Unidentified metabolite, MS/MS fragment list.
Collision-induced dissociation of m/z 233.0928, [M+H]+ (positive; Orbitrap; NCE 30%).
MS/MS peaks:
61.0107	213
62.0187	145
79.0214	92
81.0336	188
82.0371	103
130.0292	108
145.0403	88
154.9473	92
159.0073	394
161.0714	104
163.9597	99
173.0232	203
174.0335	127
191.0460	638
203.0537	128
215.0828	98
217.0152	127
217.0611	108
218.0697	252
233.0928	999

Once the [M+H]+ adduct is accounted for, M = 233.0928 - 1.0073 = 232.0855 Da.
Tolerance 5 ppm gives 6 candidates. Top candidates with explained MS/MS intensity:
C7H15F3N2OS -0.8 ppm, 28%
C9H13FN2O4 -1.8 ppm, 20%
C12H12N2O3 +3.2 ppm, 54%
C10H14F2N2S +4.1 ppm, 47%
Unlike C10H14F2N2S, C12H12N2O3 can explain m/z 130.0292, namely as C8H4NO+.
Result: C12H12N2O3 explains the most MS/MS signal at +3.2 ppm, RDBE 8.
The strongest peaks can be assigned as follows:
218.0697 C11H10N2O3+, loss of a methyl radical (CH3)
217.0611 C11H9N2O3+, loss of CH4
191.0460 C9H7N2O3+, loss of propene (C3H6)
161.0714 C9H9N2O+, loss of C3H4O2
130.0292 C8H4NO+, loss of C4H9NO2
The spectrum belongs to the C12H12N2O3 compound CC(C)n1nc(C(=O)O)c2ccccc2c1=O.
